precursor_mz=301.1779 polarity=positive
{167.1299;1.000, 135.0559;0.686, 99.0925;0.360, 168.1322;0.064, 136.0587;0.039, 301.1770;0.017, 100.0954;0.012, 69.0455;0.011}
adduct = [M+H]+
candidate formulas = C7H22ClFN10 (+1.6 ppm), C15H20N6O (+2.5 ppm), C9H22F2N6O3 (-5.1 ppm), C19H24O3 (-6.4 ppm), C17H29ClS (+9.2 ppm); 22 CHNOPSFCl formulas within 10 ppm
formula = C15H20N6O
smiles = Cc1ccncc1NC(=O)N1CCN(C)C(c2ncc[nH]2)C1
name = 3-(1H-imidazol-2-yl)-4-methyl-N-(4-methylpyridin-3-yl)piperazine-1-carboxamide
instrument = Bruker timsTOF Pro 2
collision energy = 20 eV
ccs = 168.7
